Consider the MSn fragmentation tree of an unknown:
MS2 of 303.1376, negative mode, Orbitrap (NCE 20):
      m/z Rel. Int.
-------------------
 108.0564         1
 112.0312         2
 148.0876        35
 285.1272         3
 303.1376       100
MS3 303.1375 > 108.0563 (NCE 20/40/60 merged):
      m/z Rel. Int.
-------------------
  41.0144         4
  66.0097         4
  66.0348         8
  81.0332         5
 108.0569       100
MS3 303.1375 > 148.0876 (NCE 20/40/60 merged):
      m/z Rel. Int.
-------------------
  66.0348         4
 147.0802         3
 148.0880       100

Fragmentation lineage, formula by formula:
C14H16FN6O- -(C9H10FN3O)-> C5H6N3-
C14H16FN6O- -(C6H6FN3O)-> C8H10N3-
{"adduct": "[M-H]-", "formula": "C14H17FN6O", "smiles": "Fc1cnc(NCC2CCC(c3nc(C4CC4)n[nH]3)O2)nc1"}
